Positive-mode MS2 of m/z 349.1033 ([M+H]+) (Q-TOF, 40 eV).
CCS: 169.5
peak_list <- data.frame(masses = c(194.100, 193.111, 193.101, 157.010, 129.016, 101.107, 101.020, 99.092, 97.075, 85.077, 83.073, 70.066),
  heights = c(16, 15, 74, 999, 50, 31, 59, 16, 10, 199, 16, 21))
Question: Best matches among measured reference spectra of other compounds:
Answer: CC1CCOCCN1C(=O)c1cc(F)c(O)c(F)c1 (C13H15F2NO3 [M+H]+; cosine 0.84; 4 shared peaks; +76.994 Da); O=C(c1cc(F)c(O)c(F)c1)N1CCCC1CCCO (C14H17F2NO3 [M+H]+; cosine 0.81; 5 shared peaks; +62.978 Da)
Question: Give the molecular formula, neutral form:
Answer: C14H18F2N2O4S
Question: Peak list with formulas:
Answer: 193.101 C7H17N2O2S+; 157.010 C7H3F2O2+; 101.107 C5H13N2+; 101.020 C5H3F2+
Question: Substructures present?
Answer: amide, phenol, sulfonamide, benzene ring, piperazine, aryl fluoride
Question: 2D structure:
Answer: CCS(=O)(=O)N1CCN(C(=O)c2cc(F)cc(F)c2O)C(C)C1
